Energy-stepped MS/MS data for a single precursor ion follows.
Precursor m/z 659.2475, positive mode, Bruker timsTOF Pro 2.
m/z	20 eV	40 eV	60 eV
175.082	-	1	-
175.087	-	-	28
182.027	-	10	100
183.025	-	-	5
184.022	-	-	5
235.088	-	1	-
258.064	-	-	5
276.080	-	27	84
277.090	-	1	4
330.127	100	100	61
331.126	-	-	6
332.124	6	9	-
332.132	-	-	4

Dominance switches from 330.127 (C17H20N3O2S+) to 182.027 (C8H8NO2S+) across the collision energy range.
{"adduct": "[2M+H]+", "formula": "C17H19N3O2S", "smiles": "O=C(c1csc(C2CCCO2)n1)N(CC1CC1)c1cccnc1"}
